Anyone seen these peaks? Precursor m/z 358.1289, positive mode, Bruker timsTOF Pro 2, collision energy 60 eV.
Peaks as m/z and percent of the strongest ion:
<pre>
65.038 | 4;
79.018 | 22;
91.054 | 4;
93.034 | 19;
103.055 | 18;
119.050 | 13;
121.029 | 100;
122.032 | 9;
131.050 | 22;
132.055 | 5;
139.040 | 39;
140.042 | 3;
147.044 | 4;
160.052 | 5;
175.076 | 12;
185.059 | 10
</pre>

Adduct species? [M+H]+
Formula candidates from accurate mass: C15H16ClN9 (-0.3 ppm), C19H19NO6 (+1.1 ppm), C16H20FNO7 (-2.1 ppm), C11H24ClN5O4S (-6.0 ppm), C11H22Cl2FN7O (-8.6 ppm); 75 CHNOPSFCl formulas within 10 ppm
Molecular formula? C19H19NO6
Propose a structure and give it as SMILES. Cc1oc(CNC(=O)C2CC2c2ccc3c(c2)OCCO3)cc1C(=O)O
